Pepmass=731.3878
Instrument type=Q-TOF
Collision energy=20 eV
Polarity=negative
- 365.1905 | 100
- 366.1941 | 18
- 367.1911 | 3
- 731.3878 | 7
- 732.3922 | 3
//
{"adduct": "[2M-H]-", "formula": "C19H30N2O3S", "fragments": "365.1905 C19H29N2O3S-"}
